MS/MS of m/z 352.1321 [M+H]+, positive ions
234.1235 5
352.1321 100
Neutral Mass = 351.1253
Formula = C16H21N3O4S
Rdbe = 8
Groups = ester; sulfone; methoxy; pyridine; pyrazole
Smiles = COC(=O)c1cc(C(C)C)nc2c1c(C)nn2C1CCS(=O)(=O)C1
Instrument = Orbitrap ID-X
Collision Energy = NCE 20%
